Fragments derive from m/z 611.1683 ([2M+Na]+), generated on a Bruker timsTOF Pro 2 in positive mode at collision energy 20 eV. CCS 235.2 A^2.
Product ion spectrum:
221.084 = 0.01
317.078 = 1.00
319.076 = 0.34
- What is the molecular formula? C13H15ClN4O2
- SMILES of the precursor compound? Cc1nc(C(CO)NC(=O)Cc2ccc(Cl)cc2)n[nH]1
